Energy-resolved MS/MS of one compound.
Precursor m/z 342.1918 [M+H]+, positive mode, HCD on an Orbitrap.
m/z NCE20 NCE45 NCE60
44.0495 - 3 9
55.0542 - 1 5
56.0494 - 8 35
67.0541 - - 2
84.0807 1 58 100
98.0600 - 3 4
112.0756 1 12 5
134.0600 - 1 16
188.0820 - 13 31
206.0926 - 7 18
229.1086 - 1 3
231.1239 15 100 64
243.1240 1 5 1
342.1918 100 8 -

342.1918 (C18H24N5O2+) dominates at low energy and 84.0807 (C5H10N+) at high energy.
1. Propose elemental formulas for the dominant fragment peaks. 231.1239 C12H15N4O+; 188.0820 C10H10N3O+; 134.0600 C8H8NO+; 112.0756 C6H10NO+; 84.0807 C5H10N+; 56.0494 C3H6N+
2. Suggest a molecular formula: C18H23N5O2
3. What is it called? 3-[3-(4-METHOXYPHENYL)-5H,6H,7H,8H-[1,2,4]TRIAZOLO[4,3-A]PYRAZINE-7-CARBONYL]PIPERIDINE
4. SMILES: COc1ccc(-c2nnc3n2CCN(C(=O)C2CCCNC2)C3)cc1
